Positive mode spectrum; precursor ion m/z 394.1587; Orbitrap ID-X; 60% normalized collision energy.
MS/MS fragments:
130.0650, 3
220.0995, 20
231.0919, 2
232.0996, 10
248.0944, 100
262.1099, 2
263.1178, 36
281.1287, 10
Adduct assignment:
[M+H]+
Q: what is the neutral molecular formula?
C22H23N3O2S
Proposed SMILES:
COc1cccc(Nc2cc(C(=O)N3CCSCC3)nc3ccc(C)cc23)c1
Which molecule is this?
N-(3-METHOXYPHENYL)-6-METHYL-2-(THIOMORPHOLINE-4-CARBONYL)QUINOLIN-4-AMINE
